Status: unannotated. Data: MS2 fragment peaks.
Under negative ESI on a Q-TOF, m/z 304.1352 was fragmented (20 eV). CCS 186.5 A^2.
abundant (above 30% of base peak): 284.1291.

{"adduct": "[M-H]-", "neutral_mass": "305.1427", "precursor_ion": "C17H19FNO3-", "formula": "C17H20FNO3", "groups": "amide, benzene ring, furan", "name": "5-ethyl-N-[4-(fluoromethyl)oxan-4-yl]-1-benzofuran-3-carboxamide", "smiles": "FCC1(NC(=O)c2coc3ccc(CC)cc23)CCOCC1"}
